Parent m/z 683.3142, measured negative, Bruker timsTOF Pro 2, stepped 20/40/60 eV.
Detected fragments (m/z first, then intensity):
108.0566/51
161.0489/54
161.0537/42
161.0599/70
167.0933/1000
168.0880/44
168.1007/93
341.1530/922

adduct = [2M-H]-
formula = C17H19FN6O
precursor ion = C34H37F2N12O2-
smiles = COC1CN(Cc2c[nH]nc2-c2ccc(F)cc2)CC1c1c[nH]nn1
